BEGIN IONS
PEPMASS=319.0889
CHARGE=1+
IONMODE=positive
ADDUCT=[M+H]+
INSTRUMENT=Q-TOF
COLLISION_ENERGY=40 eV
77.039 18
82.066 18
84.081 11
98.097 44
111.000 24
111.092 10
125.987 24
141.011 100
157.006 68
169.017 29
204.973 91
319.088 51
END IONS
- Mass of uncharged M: 318.0805
- Precursor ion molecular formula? C13H20ClN2O3S+
- Can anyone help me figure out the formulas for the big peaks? 204.973 C7H6ClO3S+; 141.011 C7H6ClO+; 98.097 C6H12N+
- Formula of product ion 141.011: C7H6ClO+
- Which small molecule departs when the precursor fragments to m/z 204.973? C6H14N2
- Which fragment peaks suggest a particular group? 84.081 = tetrahydropyridinium (piperidine type), 77.039 = phenyl
- Elemental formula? C13H19ClN2O3S
- Double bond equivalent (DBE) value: 5
- What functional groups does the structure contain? methoxy; secondary amine; sulfonamide; benzene ring; piperidine; aryl chloride
- Which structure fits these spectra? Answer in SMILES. COc1ccc(S(=O)(=O)NCC2CCCNC2)cc1Cl
- Compound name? 3-chloro-4-methoxy-N-[(piperidin-3-yl)methyl]benzene-1-sulfonamide
